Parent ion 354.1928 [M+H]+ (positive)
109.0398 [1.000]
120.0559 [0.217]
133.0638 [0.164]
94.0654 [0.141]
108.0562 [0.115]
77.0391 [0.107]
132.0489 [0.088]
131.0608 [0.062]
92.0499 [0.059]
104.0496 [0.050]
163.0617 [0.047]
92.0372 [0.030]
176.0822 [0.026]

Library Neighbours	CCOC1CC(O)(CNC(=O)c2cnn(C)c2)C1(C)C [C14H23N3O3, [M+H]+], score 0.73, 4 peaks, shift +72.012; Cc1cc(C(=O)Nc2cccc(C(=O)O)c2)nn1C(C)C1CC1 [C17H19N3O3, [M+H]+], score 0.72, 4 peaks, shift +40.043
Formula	C19H23N5O2
Fragments	163.0617 C7H7N4O+, 104.0496 C7H6N+, 94.0654 C6H8N+, 92.0499 C6H6N+, 77.0391 C6H5+
Smiles	CCC(CC)n1nc(C)cc1-c1nc(CC(=O)Nc2ccccc2)no1
Instrument	Bruker timsTOF Pro 2
Collision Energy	60 eV
Ccs	192.7
